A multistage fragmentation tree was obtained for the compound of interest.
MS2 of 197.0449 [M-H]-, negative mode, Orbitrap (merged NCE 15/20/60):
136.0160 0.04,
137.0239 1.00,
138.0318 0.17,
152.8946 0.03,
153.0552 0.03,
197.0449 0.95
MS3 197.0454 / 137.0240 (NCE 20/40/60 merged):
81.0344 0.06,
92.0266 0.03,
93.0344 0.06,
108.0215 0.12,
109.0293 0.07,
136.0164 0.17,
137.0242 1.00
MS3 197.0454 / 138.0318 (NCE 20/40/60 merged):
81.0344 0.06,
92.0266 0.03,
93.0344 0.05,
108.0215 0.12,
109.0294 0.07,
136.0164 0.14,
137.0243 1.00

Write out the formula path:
C9H9O5-, minus C2H4O2 gives C7H5O3-
C9H9O5-, minus C2H3O2 gives C7H6O3-
Question: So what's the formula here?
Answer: C9H10O5
Question: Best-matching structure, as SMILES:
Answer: COc1cc(C(O)C(=O)O)ccc1O
Question: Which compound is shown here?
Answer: Vanillylmandelic acid
